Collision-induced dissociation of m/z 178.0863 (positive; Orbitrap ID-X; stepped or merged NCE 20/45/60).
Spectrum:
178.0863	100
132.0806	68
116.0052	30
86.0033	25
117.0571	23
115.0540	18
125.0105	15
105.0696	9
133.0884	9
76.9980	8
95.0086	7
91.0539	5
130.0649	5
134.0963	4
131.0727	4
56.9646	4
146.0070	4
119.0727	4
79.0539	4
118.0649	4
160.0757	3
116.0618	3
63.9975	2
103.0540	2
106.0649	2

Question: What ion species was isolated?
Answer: [M+H]+
Question: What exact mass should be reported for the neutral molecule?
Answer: 177.0790
Question: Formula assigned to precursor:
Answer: C10H12NO2+
Question: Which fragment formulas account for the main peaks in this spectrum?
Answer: 134.0963 C9H12N+, 133.0884 C9H11N+, 132.0806 C9H10N+, 130.0649 C9H8N+, 117.0571 C8H7N+, 115.0540 C9H7+, 105.0696 C8H9+, 91.0539 C7H7+
Question: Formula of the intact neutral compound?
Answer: C10H11NO2
Question: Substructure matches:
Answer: carboxylic acid; aniline nitrogen; benzene ring
Question: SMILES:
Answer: O=C(O)Cc1ccc2c(c1)NCC2
